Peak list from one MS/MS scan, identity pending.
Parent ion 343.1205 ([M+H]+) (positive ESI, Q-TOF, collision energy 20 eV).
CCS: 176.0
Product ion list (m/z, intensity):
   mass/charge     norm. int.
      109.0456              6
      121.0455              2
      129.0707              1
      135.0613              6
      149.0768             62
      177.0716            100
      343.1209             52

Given [M+H]+, one obtains M = 343.1205 - 1.0073 = 342.1132 Da.
With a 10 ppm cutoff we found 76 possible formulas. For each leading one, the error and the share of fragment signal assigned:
C17H15FN4O3 +1.2 ppm, 100%
C13H20F2O8 +1.8 ppm, 100%
C16H19FO7 +5.1 ppm, 100%
Same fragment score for C17H15FN4O3 and C13H20F2O8; reported formula C17H15FN4O3 (error +1.2 ppm, RDBE 12).
Peak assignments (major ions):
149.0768 C10H10F+, loss of C7H6N4O3
135.0613 C9H8F+, loss of C8H8N4O3
109.0456 C7H6F+, loss of C10H10N4O3; fluorobenzyl
Likely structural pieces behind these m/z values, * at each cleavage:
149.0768 *C1(Cc2ccc(F)cc2)CC1
109.0456 *Cc1ccc(F)cc1
Hence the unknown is Cn1cc(-c2noc(C3(Cc4ccc(F)cc4)CC3)n2)c(=O)[nH]c1=O, corresponding to C17H15FN4O3.
